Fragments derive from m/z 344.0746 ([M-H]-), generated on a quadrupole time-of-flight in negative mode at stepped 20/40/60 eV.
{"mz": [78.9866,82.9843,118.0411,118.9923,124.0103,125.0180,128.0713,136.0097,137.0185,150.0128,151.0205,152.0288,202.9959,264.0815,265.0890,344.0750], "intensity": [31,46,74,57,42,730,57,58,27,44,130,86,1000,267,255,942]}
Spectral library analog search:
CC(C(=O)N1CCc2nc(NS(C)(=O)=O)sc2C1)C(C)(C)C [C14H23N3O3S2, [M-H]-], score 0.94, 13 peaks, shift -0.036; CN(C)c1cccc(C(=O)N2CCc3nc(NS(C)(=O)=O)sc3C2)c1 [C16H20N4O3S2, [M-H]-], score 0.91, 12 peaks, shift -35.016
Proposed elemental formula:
C13H19N3O4S2
Product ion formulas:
265.0890 C12H15N3O2S-, 264.0815 C12H14N3O2S-, 202.9959 C6H7N2O2S2-, 152.0288 C6H6N3S-, 125.0180 C5H5N2S-
Which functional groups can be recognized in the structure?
amide, sulfonamide, thiazole
Output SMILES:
CCOC1CC1C(=O)N1CCc2nc(NS(C)(=O)=O)sc2C1
